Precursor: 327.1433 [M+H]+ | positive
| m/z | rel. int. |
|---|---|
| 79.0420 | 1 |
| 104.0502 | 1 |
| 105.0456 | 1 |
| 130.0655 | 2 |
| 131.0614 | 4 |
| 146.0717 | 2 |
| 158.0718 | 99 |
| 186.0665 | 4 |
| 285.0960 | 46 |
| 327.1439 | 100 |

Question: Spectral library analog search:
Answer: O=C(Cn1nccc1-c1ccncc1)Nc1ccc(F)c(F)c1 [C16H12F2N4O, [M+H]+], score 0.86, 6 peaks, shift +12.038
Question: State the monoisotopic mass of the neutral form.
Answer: 326.1354
Question: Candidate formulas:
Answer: C10H23FN6OS2 (+0.4 ppm), C12H18F4N4O2 (-1.7 ppm), C15H17F3N4O (+1.8 ppm), C14H28Cl2N2S (+3.1 ppm), C17H18N4O3 (-5.7 ppm); 47 CHNOPSFCl formulas within 10 ppm
Question: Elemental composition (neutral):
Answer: C15H17F3N4O
Question: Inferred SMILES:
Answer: CC(C)N(CC(F)(F)F)C(=O)Cn1nccc1-c1ccncc1
Question: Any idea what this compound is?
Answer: N-(propan-2-yl)-2-[5-(pyridin-4-yl)-1H-pyrazol-1-yl]-N-(2,2,2-trifluoroethyl)acetamide
Question: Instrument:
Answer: Bruker timsTOF Pro 2
Question: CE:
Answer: 20/40/60 eV combined
Question: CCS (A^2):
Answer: 179.7
